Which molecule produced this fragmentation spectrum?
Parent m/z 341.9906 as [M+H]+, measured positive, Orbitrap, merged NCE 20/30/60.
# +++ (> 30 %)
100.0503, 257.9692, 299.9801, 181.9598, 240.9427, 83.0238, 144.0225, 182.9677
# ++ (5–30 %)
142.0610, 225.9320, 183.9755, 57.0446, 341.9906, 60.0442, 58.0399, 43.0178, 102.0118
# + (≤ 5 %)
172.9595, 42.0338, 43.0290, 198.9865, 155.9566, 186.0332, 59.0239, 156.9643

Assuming [M+H]+, what neutral mass results? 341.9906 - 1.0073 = 340.9833 Da.
The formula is C12H12BrN3O2S (-0.1 ppm, RDBE 8).
Peak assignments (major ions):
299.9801 C10H11BrN3OS+, loss of ketene (C2H2O)
257.9692 C8H9BrN3S+, loss of C4H4O2
240.9427 C8H6BrN2S+, loss of C4H7NO2
181.9598 C7H5BrN+, loss of C5H8N2O2S
100.0503 C3H6N3O+, loss of C9H7BrOS
Substructures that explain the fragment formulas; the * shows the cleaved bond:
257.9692 *NC1=NN(*)C(c2ccc(Br)cc2)S1
240.9427 *C1=NN(*)C(c2ccc(Br)cc2)S1
Taken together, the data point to CC(=O)NC1=NN(C(C)=O)C(c2ccc(Br)cc2)S1 (C12H12BrN3O2S).
